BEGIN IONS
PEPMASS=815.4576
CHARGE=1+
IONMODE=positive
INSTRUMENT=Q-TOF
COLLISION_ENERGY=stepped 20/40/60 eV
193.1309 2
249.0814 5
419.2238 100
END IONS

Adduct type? [2M+Na]+. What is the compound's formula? C20H30F2N4O2. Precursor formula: C40H60F4N8NaO4+. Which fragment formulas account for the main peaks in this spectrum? 249.0814 C11H12F2N2NaO+. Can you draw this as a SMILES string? CN(C)C(CNC(=O)N1CCN(C2CCOCC2)CC1)c1c(F)cccc1F.
